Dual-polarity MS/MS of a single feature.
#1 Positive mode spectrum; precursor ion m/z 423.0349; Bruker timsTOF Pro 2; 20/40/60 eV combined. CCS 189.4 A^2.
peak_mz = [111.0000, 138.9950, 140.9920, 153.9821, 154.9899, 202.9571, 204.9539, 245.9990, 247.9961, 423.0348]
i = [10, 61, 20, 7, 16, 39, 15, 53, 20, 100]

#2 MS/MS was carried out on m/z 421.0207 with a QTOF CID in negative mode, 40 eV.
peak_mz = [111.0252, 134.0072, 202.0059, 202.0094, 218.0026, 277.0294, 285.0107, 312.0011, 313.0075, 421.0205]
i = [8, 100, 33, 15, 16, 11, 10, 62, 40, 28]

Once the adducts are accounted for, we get 422.0276 from 423.0349 as [M+H]+, 422.0280 from 421.0207 as [M-H]-.
Formula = C17H15ClN4O3S2
Fragments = from the [M-H]- precursor, 312.0011 C15H7ClN3OS-; 202.0094 C8H9ClNOS-; 134.0072 C7H4NS-
Smiles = CN(C)S(=O)(=O)c1ccc(Cl)c(C(=O)Nc2nc(-c3ccccn3)cs2)c1
